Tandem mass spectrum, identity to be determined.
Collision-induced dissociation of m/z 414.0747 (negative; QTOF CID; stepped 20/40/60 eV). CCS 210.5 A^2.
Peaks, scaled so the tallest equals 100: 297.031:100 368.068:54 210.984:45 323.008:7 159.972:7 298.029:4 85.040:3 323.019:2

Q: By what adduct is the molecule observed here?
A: [M+HCOO]-
Q: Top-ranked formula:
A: C15H17Cl2N5O2
Q: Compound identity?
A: 1-(3,4-dichlorophenyl)-N-{2-[(ethylcarbamoyl)amino]ethyl}-1H-imidazole-4-carboxamide
Q: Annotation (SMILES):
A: CCNC(=O)NCCNC(=O)c1cn(-c2ccc(Cl)c(Cl)c2)cn1
